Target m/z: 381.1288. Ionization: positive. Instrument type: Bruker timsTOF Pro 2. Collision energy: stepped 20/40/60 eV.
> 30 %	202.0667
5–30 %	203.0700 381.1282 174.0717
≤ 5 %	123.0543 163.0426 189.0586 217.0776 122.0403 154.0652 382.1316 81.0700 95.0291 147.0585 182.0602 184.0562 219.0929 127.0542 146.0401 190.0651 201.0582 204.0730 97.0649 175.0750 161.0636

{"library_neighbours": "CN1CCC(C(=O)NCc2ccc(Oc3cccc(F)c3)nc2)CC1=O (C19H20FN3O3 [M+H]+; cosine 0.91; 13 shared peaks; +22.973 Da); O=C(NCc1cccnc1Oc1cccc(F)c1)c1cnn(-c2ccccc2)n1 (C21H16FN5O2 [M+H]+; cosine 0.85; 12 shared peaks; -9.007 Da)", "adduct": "[M+H]+", "formula": "C18H21FN2O4S", "precursor_ion": "C18H22FN2O4S+", "rdbe": "9", "smiles": "O=S(=O)(CCC1CCCO1)NCc1ccc(Oc2cccc(F)c2)nc1", "name": "N-{[6-(3-fluorophenoxy)pyridin-3-yl]methyl}-2-(oxolan-2-yl)ethane-1-sulfonamide"}
